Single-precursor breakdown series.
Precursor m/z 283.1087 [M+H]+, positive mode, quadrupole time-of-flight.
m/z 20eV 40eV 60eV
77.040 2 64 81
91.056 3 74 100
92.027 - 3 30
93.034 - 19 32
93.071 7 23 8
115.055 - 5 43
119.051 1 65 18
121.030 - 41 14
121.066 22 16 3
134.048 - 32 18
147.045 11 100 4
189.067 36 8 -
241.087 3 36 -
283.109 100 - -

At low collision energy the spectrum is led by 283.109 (C16H15N2O3+); at high energy, 91.056 (C7H7+) takes over.
Question: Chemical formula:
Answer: C16H14N2O3
Question: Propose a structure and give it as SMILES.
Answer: c1c(OCCOc2ccccc2)cccc1-c1nnco1
